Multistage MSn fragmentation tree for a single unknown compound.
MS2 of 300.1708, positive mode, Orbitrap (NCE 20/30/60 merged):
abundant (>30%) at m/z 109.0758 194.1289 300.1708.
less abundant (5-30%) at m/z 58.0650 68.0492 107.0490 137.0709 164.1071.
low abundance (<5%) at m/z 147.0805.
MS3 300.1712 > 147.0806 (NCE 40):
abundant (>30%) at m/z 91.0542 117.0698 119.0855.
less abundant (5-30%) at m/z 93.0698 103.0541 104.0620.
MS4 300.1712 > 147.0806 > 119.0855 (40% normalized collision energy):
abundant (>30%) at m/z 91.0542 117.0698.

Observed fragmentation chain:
C17H22N3O2+ -(C7H11N3O)-> C10H11O+ -(CO)-> C9H11+
{"adduct": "[M+H]+", "formula": "C17H21N3O2", "smiles": "Cc1n[nH]c(C)c1CC(=O)N1Cc2ccccc2OC(C)C1"}
